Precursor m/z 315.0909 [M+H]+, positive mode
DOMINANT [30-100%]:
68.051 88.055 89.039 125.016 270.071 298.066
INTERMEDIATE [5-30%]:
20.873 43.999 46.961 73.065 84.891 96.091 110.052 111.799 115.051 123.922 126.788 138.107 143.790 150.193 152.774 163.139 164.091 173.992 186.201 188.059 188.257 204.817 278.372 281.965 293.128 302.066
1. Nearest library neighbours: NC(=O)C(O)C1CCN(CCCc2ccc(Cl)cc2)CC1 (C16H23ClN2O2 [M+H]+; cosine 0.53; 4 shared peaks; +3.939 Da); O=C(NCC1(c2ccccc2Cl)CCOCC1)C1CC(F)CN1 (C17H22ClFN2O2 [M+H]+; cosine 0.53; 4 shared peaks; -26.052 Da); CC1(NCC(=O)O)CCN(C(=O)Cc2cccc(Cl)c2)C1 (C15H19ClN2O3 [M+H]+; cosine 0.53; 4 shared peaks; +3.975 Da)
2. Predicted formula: C14H16ClFN2O3
3. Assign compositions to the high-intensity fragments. 298.066 C14H14ClFNO3+; 270.071 C13H14ClFNO2+; 89.039 C7H5+; 88.055 C4H7FN+; 68.051 C4H6N+
4. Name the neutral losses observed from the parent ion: H3N (ammonia) to 298.066; CH3NO (formamide (or NH3 + CO)) to 270.071
5. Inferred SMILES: COc1ccc(Cl)cc1CC(=O)N1CC(F)CC1C(N)=O
6. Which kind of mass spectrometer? Bruker timsTOF Pro 2
7. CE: 20/40/60 eV combined
8. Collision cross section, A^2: 231.6
